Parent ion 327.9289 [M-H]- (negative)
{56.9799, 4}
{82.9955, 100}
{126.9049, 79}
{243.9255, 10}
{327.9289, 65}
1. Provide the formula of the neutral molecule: C11H8INOS
2. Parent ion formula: C11H7INOS-
3. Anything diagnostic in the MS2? 126.9049 = iodide
4. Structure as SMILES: O=C(Nc1ccc(I)cc1)c1cccs1
5. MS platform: Orbitrap ID-X, MSn scans merged into one pseudo-MS2
6. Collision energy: merged NCE 20/30/40/45/60
